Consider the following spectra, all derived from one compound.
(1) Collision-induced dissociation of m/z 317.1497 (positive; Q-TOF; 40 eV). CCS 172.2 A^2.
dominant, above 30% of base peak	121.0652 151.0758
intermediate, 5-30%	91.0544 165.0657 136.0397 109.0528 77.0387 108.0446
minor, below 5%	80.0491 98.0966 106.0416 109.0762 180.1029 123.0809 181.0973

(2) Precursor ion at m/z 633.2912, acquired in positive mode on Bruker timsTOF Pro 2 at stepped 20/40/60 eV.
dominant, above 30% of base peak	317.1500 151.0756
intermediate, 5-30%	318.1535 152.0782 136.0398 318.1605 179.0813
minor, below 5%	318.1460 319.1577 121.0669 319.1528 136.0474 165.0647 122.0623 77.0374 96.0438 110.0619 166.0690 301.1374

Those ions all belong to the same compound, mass 316.1424 from 317.1497 as [M+H]+; 316.1420 from 633.2912 as [2M+H]+.
formula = C17H20N2O4
fragments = from the [2M+H]+ precursor, 317.1500 C17H21N2O4+; 179.0813 C9H11N2O2+; 151.0756 C9H11O2+; 136.0398 C7H6NO2+
smiles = COc1ccc(CN(C)C(=O)c2ccn(C)c(=O)c2)c(OC)c1
name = N-[(2,4-dimethoxyphenyl)methyl]-N,1-dimethyl-2-oxo-1,2-dihydropyridine-4-carboxamide
